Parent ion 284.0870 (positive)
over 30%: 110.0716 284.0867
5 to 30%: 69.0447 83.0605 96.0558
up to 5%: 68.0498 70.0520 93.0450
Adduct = [M+H]+
Candidate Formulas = C20H10FN (0.0 ppm), C9H15F2N3O3S (-1.7 ppm), C12H14FN3O2S (+2.3 ppm); 31 CHNOPSFCl formulas within 10 ppm
Formula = C12H14FN3O2S
Smiles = Cc1ccc(F)cc1S(=O)(=O)N(C)c1cnn(C)c1
Name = 5-fluoro-N,2-dimethyl-N-(1-methyl-1H-pyrazol-4-yl)benzene-1-sulfonamide
Instrument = Bruker timsTOF Pro 2
Collision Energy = stepped 20/40/60 eV
Ccs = 162.8
